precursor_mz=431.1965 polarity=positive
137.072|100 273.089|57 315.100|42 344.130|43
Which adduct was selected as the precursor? [M+H]+
Which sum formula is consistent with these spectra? C21H27ClN6O2
What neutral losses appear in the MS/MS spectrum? C4H9NO (morpholine) to 344.130
Q: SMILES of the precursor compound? C1C(=O)N(C)CCN1c1cc(NCC(c2ccc(Cl)cc2)N2CCOCC2)ncn1
Instrument: Bruker timsTOF Pro 2
Which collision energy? 60 eV
CCS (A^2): 211.5
